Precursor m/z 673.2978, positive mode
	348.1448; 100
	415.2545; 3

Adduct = [2M+Na]+
Formula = C17H19N5O2
Precursor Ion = C34H38N10NaO4+
Instrument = Bruker timsTOF Pro 2
Collision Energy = 60 eV
Ccs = 272.9
